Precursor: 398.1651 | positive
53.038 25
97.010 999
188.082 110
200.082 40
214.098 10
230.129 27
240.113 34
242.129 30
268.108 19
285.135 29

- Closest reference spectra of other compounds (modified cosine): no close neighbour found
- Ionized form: [M+H]+
- Formula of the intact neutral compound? C20H23N5O2S
- What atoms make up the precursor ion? C20H24N5O2S+
- Fragment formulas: 242.129 C14H16N3O+, 240.113 C14H14N3O+, 200.082 C11H10N3O+, 188.082 C10H10N3O+, 97.010 C5H5S+
- Any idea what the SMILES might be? Cn1nc(C2CCCN(C(=O)NCc3cccs3)C2)n(-c2ccccc2)c1=O
- MS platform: Orbitrap ID-X
- CE: NCE 60%
